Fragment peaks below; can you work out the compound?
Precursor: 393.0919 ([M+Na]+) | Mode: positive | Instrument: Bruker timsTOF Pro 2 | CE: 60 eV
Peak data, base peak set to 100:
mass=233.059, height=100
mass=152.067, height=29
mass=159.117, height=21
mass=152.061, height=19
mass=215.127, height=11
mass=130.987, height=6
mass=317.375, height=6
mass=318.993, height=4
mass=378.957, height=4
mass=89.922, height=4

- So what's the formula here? C16H22N2O4S2
- Compound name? 4-(dimethylsulfamoyl)-N,5-dimethyl-N-[1-(thiophen-3-yl)propan-2-yl]furan-2-carboxamide
- Top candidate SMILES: Cc1oc(C(=O)N(C)C(C)Cc2ccsc2)cc1S(=O)(=O)N(C)C
